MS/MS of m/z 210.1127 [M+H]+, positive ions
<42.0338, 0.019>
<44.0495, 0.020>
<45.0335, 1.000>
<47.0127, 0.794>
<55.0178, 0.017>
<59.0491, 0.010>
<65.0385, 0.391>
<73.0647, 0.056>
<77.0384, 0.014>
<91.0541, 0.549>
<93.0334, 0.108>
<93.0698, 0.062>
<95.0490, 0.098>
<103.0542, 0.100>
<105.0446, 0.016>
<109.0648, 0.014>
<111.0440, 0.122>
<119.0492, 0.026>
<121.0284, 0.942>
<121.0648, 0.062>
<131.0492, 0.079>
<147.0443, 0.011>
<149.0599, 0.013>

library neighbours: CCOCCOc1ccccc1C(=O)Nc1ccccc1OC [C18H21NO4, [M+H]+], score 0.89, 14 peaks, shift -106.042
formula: C11H15NO3
fragments: 131.0492 C9H7O+; 121.0284 C7H5O2+; 103.0542 C8H7+; 95.0490 C6H7O+; 93.0334 C6H5O+; 91.0541 C7H7+; 65.0385 C5H5+; 45.0335 C2H5O+
smiles: CCOCCOc1ccccc1C(N)=O
name: Etosalamide
instrument: Orbitrap ID-X
collision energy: 60% (normalized)
